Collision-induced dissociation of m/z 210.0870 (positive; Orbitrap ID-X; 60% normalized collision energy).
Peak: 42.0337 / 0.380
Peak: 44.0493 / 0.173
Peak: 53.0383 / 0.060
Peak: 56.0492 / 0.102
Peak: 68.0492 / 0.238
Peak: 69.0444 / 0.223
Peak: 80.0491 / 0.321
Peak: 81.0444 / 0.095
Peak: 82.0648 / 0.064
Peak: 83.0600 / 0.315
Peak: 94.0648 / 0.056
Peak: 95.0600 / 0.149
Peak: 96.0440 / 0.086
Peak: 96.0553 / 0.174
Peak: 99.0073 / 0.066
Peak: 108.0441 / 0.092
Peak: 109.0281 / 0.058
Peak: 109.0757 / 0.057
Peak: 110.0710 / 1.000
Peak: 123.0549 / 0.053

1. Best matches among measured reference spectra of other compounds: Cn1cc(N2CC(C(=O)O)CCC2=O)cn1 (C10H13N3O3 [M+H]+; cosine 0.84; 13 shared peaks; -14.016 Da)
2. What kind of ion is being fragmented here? [M+H]+
3. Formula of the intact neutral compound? C9H11N3O3
4. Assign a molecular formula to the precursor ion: C9H12N3O3+
5. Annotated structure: Cn1cc(N2CC(C(=O)O)CC2=O)cn1
